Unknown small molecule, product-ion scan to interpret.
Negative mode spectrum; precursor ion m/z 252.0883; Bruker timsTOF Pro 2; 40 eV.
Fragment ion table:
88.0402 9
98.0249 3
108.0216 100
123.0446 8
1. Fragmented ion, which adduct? [M-H]-
2. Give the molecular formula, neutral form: C12H15NO5
3. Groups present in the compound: carboxylic acid, amide, methoxy, benzene ring
4. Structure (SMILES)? COc1ccccc1OCC(=O)NC(C)C(=O)O
5. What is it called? 2-[2-(2-methoxyphenoxy)acetamido]propanoic acid
